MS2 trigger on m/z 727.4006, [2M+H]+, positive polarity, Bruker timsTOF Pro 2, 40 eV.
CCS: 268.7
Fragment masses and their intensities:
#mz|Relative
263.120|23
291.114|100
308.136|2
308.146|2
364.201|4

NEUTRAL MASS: 363.1958
FORMULA: C19H26FN3O3
RDBE: 8
GROUPS: amide; lactam; benzene ring; aryl fluoride
SMILES: c1cccc(F)c1N1CC(C(=O)N(CC)CC(=O)NC(C)(C)C)CC1=O
